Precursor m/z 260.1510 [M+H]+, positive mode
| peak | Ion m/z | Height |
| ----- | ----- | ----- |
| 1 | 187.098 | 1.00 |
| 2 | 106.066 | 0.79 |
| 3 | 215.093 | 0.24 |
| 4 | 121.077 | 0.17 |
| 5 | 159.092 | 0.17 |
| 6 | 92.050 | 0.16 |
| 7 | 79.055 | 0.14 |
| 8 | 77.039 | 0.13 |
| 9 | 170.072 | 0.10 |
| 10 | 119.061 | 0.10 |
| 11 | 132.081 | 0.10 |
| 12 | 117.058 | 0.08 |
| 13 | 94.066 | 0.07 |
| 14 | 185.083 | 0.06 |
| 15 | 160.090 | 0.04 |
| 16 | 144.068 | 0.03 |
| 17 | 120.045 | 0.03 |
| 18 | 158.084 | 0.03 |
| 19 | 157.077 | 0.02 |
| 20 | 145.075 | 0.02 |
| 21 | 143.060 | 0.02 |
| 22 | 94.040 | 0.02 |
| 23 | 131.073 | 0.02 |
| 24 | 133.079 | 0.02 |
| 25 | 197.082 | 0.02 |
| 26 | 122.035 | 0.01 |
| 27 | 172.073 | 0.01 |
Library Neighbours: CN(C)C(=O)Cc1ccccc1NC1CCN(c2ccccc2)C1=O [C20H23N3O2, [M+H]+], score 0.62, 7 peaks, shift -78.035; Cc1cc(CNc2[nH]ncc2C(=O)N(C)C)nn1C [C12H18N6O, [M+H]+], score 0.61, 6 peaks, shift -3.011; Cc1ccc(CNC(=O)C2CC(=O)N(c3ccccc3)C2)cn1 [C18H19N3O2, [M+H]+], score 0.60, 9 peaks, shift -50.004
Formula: C13H17N5O
Smiles: Cc1ccc(CNc2[nH]ncc2C(=O)N(C)C)nc1
Instrument: Bruker timsTOF Pro 2
Collision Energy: 40 eV
Ccs: 159.1
